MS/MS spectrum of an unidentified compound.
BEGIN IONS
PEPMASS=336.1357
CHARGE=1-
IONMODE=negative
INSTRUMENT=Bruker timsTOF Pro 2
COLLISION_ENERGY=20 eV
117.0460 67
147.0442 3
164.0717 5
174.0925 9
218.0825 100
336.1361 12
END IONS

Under [M-H]-, neutral M equals 336.1357 + 1.0073 = 337.1430 Da.
Mass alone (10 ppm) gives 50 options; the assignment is C19H19N3O3, error +1.0 ppm, RDBE 12.
Working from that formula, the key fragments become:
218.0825 C12H12NO3-, loss of C7H6N2
174.0925 C11H12NO-, loss of C8H6N2O2
164.0717 C9H10NO2-, loss of C10H8N2O
117.0460 C7H5N2-, loss of C12H13NO3
Parts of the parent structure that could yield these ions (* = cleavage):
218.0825 *CCC(=O)NC(Cc1ccccc1)C(=O)O
174.0925 *CCC(=O)NC(*)Cc1ccccc1
164.0717 *NC(Cc1ccccc1)C(=O)O
117.0460 *n1cnc2ccccc21
Identified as (2R)-2-[3-(1H-1,3-benzodiazol-1-yl)propanamido]-3-phenylpropanoic acid (C19H19N3O3); SMILES: n1(CCC(=O)NC(Cc2ccccc2)C(=O)O)cnc2ccccc21
